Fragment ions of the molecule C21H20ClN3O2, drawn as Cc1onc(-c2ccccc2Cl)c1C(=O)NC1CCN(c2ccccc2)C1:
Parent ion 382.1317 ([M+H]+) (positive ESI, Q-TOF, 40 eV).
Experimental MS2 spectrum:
[
146.0971=12% C10H12N+,
150.0113=6% C8H5ClN+,
178.0059=100% C9H5ClNO+
]
CCS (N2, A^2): 190.5
